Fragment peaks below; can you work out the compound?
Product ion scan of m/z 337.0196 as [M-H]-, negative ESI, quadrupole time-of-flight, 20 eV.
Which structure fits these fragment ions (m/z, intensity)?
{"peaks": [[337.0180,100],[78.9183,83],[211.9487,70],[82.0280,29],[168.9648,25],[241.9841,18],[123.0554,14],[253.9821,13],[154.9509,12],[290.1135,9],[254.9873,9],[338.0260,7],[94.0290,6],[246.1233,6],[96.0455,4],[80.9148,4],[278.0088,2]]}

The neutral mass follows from [M-H]- as 337.0196 + 1.0073 = 338.0269 Da.
Allowing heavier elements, C14H15BrN2O3 fits at +0.8 ppm (RDBE 8).
Proposed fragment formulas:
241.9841 C9H9BrNO2-, loss of C5H5NO
211.9487 C8H5BrO2-, loss of C6H9N2O
168.9648 C7H6Br-, loss of C7H8N2O3
82.0280 C4H4NO-, loss of C10H10BrNO2
78.9183 Br-, loss of C14H14N2O3; bromide
Everything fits 3-bromo-4-({methyl[(5-methyl-1,2-oxazol-3-yl)methyl]amino}methyl)benzoic acid, C14H15BrN2O3, SMILES Cc1cc(CN(C)Cc2ccc(C(=O)O)cc2Br)no1.
